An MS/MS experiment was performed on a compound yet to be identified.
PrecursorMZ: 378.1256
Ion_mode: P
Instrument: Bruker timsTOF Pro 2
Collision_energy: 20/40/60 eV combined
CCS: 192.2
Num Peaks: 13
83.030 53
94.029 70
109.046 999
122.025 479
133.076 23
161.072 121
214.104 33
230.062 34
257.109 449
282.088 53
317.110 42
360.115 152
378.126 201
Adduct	[M+H]+
Formula	C21H16FN3O3
Smiles	O=C1NCc2ccc(NC(=O)c3cccnc3OCc3ccccc3F)cc21
